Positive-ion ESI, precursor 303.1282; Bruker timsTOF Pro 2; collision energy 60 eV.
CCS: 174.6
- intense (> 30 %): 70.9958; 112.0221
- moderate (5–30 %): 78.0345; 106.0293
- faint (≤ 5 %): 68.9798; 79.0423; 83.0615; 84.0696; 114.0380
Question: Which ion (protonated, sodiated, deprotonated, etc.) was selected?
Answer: [M+H]+
Question: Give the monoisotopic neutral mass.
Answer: 302.1201
Question: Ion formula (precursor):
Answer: C15H19N4OS+
Question: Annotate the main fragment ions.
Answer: 112.0221 C5H6NS+; 106.0293 C6H4NO+; 78.0345 C5H4N+
Question: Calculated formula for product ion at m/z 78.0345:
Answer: C5H4N+
Question: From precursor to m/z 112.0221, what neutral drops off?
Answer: C10H13N3O
Question: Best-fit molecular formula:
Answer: C15H18N4OS
Question: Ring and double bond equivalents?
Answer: 9
Question: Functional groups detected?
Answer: amide, tertiary amine, pyridine, piperazine, thiazole
Question: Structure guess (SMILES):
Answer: Cc1nc(CN2CCN(C(=O)c3ccncc3)CC2)cs1
